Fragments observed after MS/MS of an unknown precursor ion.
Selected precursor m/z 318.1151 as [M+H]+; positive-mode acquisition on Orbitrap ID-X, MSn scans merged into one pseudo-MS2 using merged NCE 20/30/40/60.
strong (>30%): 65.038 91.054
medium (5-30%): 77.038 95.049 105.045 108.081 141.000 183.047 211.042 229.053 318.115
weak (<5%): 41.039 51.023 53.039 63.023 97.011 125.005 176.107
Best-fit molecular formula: C17H19NO3S. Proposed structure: O=C(CCCS(=O)(=O)c1ccccc1)NCc1ccccc1.
